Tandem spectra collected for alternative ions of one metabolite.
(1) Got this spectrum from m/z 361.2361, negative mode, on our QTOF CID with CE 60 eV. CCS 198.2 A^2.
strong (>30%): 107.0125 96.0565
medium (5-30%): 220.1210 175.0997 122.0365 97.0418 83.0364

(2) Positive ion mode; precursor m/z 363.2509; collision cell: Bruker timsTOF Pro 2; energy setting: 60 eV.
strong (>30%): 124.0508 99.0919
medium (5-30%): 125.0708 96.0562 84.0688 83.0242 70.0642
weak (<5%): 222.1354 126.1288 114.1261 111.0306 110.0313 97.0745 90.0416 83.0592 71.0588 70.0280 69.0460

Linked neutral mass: 362.2434 from 361.2361 as [M-H]-; 362.2436 from 363.2509 as [M+H]+
- Identify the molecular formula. C18H30N6O2
- Label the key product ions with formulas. from the [M-H]- precursor, 220.1210 C10H14N5O-, 175.0997 C9H11N4-, 122.0365 C5H4N3O-, 97.0418 C4H5N2O-, 96.0565 C4H6N3-
- Give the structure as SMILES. CC1CC(C)CN(C(=O)CN2CCN(C(=O)Nc3ccnn3C)CC2)C1
